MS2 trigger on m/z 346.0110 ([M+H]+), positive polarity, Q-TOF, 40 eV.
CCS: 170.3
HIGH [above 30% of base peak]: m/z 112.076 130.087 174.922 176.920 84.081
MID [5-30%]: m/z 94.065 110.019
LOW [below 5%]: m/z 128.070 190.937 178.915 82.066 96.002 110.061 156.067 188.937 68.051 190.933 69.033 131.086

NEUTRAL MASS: 345.0034
PRECURSOR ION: C13H17BrNO3S+
FRAGMENTS: 174.922 C5H4BrS+; 130.087 C6H12NO2+; 112.076 C6H10NO+; 94.065 C6H8N+; 84.081 C5H10N+
DIAGNOSTIC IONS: 84.081 = tetrahydropyridinium (piperidine type)
FORMULA: C13H16BrNO3S
RDBE: 6
GROUPS: carboxylic acid, amide, piperidine, thiophene, aryl bromide
SMILES: O=C(O)C1CCN(C(=O)CCc2cc(Br)cs2)CC1
NAME: 1-[3-(4-bromothiophen-2-yl)propanoyl]piperidine-4-carboxylic acid
